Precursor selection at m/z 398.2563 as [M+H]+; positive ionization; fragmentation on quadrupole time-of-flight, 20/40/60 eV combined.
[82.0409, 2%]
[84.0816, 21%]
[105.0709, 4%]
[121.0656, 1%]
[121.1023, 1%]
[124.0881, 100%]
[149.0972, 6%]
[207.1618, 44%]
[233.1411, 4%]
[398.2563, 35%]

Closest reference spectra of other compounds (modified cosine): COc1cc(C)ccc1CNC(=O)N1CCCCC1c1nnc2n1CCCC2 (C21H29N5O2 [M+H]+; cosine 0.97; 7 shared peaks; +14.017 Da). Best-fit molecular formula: C22H31N5O2. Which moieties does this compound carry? urea; benzene ring; piperidine. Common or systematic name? N-[(2-ethoxy-4-methylphenyl)methyl]-2-{5H,6H,7H,8H-[1,2,4]triazolo[4,3-a]pyridin-3-yl}piperidine-1-carboxamide. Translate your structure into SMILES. CCOc1cc(C)ccc1CNC(=O)N1CCCCC1c1nnc2n1CCCC2.
